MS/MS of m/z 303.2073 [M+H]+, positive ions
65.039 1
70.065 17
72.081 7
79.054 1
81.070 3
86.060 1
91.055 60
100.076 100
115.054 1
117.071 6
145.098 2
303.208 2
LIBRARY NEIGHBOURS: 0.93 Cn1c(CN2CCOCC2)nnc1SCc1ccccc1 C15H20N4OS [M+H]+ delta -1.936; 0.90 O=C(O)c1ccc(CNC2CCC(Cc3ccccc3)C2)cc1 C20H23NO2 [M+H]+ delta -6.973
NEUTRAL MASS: 302.1994
FORMULA: C18H26N2O2
DIAGNOSTIC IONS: 100.076 = methylene-morpholinium, 91.055 = benzyl/tropylium
SMILES: CN1CCOC(C(=O)NCC2(Cc3ccccc3)CCC2)C1
INSTRUMENT: Bruker timsTOF Pro 2
COLLISION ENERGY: 40 eV
CCS: 175.9
